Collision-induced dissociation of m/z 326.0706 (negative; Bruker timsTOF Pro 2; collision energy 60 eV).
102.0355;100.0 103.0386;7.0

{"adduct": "[M-H]-", "neutral_mass": "327.0775", "formula": "C17H14ClN3O2", "fragments": "102.0355 C7H4N-", "groups": "amide, nitrile, benzene ring, aryl chloride", "smiles": "CN(C)C(=O)c1cc(NC(=O)c2cccc(C#N)c2)ccc1Cl", "name": "2-chloro-5-(3-cyanobenzamido)-N,N-dimethylbenzamide"}
